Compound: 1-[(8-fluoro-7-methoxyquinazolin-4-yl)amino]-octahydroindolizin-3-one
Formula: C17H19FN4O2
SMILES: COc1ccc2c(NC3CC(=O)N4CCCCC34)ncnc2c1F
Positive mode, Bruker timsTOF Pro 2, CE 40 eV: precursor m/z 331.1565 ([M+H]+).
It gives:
strong (>30%): 138.0915 [C8H12NO+] 179.0575 194.0727 [C9H9FN3O+]
medium (5-30%): 331.1564 [C17H20FN4O2+]
weak (<5%): 82.0653 [C5H8N+] 95.0860 [C7H11+] 110.0607 110.0967 [C7H12N+] 136.0758 [C8H10NO+] 151.0546 177.0462 [C9H6FN2O+] 181.0770 220.0512
